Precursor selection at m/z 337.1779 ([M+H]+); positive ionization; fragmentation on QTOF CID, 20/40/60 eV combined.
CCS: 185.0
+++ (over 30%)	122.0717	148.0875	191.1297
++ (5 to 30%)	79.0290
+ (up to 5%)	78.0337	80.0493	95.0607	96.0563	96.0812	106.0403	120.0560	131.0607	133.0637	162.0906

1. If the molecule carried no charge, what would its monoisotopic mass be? 336.1699
2. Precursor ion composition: C18H21N6O+
3. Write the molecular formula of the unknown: C18H20N6O
4. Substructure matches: tertiary amine; aniline nitrogen; benzene ring; piperazine; pyrimidine
5. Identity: 2-{4-[1-(3-phenyl-1,2,4-oxadiazol-5-yl)ethyl]piperazin-1-yl}pyrimidine
6. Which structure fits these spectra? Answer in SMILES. CC(c1nc(-c2ccccc2)no1)N1CCN(c2ncccn2)CC1
